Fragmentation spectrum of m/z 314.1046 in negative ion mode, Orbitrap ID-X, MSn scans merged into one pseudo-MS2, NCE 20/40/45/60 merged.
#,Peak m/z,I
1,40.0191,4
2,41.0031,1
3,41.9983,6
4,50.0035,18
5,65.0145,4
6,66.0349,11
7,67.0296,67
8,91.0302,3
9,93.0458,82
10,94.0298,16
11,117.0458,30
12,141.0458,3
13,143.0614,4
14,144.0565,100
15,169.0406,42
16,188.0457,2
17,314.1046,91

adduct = [M-H]-
candidate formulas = C18H13N5O (-0.4 ppm), C10H15ClFN9 (-1.3 ppm), C12H18ClF4N3 (-2.1 ppm); 22 CHNOPSFCl formulas within 5 ppm
formula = C18H13N5O
diagnostic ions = 41.9983 = cyanate
smiles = O=C(Nc1cccc2ncccc12)c1ccc(-n2cccn2)nc1
name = 6-(1H-pyrazol-1-yl)-N-(5-quinolinyl)nicotinamide
